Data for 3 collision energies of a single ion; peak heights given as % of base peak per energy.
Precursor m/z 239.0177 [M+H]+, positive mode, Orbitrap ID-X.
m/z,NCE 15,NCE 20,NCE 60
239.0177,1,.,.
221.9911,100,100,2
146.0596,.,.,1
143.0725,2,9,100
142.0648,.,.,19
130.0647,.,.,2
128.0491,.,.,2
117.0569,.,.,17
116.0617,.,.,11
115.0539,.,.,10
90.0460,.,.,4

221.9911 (C10H9BrN+) is most intense at low collision energy but is overtaken by 143.0725 (C10H9N+) at high collision energy.
{"formula": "C10H11BrN2", "smiles": "NCCc1c[nH]c2cc(Br)ccc12", "name": "2-(6-bromo-1H-indol-3-yl)ethanamine"}
